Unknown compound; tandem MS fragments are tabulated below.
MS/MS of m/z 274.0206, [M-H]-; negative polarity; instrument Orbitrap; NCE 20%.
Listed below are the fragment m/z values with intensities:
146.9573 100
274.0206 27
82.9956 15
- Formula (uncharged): C10H13NO4S2
- Structure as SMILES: O=C(O)C1CCCCN1S(=O)(=O)c1cccs1
